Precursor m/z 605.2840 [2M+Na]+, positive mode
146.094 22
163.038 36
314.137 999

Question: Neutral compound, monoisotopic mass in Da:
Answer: 291.1471
Question: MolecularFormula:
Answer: C16H21NO4
Question: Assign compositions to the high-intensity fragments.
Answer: 314.137 C16H21NNaO4+; 163.038 C7H8NaO3+
Question: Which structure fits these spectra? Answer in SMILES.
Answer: Cc1cc(C(=O)N2C(C(=O)O)CC3CCCCC32)oc1C
Question: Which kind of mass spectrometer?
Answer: Bruker timsTOF Pro 2
Question: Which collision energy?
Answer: stepped 20/40/60 eV
Question: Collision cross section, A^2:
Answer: 250.9
